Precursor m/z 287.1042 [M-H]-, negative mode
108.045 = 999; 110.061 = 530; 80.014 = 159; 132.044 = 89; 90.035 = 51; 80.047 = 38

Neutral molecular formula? C15H16N2O4
Peak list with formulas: 132.044 C8H6NO-; 110.061 C6H8NO-; 108.045 C6H6NO-; 90.035 C6H4N-; 80.014 C4H2NO-
Structure, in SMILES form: c1cc(C)c(NC(=O)C2(C#N)CCOCC2)cc1C(=O)O
Instrument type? Bruker timsTOF Pro 2
CE: 60 eV
Collision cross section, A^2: 167.2
